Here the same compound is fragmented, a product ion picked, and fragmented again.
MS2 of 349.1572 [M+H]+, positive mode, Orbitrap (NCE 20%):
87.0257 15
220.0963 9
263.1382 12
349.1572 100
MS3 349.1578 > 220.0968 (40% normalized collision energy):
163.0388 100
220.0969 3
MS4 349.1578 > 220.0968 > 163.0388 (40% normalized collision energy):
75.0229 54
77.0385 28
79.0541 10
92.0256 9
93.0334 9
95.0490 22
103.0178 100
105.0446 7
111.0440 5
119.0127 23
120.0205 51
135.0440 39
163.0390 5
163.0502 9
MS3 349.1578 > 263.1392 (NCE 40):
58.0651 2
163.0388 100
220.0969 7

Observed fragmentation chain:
C18H25N2O3S+ -(C6H11NS)-> C12H14NO3+ -(C3H7N)-> C9H7O3+
C18H25N2O3S+ -(C4H6S)-> C14H19N2O3+
{"formula": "C18H24N2O3S", "smiles": "COC(=O)c1ccc(C(=O)N2CCCN(C3CCSC3)CC2)cc1", "name": "methyl 4-[4-(thiolan-3-yl)-1,4-diazepane-1-carbonyl]benzoate"}
